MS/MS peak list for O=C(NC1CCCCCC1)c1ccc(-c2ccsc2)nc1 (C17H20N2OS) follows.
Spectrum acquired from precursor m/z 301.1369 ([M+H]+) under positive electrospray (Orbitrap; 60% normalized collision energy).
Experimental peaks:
96.044,2 [C5H6NO+]|112.112,4 [C7H14N+]|160.022,7 [C9H6NS+]|162.037,22 [C9H8NS+]|178.032,17|190.032,17 [C10H8NOS+]|205.043,100 [C10H9N2OS+]|301.137,5 [C17H21N2OS+]
